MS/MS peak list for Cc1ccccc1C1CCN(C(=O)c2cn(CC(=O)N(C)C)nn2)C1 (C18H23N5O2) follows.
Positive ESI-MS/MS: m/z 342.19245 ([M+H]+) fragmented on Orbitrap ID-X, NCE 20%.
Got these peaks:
strong (>30%): 153.06544
medium (5-30%): 86.05966 162.12739
weak (<5%): 58.06492 119.04879 125.07057 145.10093
